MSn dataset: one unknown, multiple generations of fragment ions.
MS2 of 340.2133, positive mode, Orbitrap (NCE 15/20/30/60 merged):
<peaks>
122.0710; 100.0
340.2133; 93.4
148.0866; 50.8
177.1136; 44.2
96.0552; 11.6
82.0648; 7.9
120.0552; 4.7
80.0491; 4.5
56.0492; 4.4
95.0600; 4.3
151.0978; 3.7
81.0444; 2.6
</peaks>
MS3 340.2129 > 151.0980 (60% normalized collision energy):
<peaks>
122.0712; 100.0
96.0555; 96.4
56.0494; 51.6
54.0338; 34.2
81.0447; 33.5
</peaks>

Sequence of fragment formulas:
C19H26N5O+ -(C12H15NO)-> C7H11N4+
- What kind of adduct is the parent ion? [M+H]+
- Deduce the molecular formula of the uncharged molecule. C19H25N5O
- Inferred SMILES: Cc1cc(C)c(NC(=O)CN2CCN(c3cccnn3)CC2)c(C)c1
